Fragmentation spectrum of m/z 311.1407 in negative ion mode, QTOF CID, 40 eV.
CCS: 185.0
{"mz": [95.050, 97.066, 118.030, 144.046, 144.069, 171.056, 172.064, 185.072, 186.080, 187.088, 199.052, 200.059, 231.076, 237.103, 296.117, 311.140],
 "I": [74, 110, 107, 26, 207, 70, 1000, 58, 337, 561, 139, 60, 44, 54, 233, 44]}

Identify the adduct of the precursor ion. [M-H]-. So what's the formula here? C18H20N2O3. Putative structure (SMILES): COc1cccc(-c2nc(C(=O)OC3(C4CC4)CC3)c(C)[nH]2)c1.
